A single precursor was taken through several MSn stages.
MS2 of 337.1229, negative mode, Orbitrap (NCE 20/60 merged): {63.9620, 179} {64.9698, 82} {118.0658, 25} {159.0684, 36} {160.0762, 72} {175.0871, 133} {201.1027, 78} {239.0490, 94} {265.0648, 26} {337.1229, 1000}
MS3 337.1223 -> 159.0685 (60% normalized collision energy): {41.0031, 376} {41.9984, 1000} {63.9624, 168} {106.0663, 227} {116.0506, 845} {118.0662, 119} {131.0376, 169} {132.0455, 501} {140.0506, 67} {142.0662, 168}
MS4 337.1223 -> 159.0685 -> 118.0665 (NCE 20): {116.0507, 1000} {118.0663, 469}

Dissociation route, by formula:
C16H21N2O4S- -(C6H12NO3S)-> C10H9NO- -(C2HO)-> C8H8N-
Adduct	[M-H]-
Formula	C16H22N2O4S
Smiles	O=C1CCCc2cc(S(=O)(=O)NC3CCC(O)CC3)ccc2N1
